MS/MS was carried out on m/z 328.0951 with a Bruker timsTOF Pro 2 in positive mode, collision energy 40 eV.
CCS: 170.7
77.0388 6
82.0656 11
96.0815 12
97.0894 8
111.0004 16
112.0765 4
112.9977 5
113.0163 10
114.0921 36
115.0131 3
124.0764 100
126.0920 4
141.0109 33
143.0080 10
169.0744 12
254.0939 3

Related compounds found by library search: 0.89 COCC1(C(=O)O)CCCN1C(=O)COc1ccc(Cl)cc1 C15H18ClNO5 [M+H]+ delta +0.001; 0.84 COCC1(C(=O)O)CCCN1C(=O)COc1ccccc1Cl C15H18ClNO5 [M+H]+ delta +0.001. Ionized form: [M+H]+. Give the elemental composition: C15H18ClNO5. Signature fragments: 77.0388 = phenyl. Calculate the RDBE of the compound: 7. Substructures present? carboxylic acid; amide; methoxy; benzene ring; pyrrolidine; aryl chloride. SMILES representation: COCC1(C(=O)O)CCCN1C(=O)COc1cccc(Cl)c1.
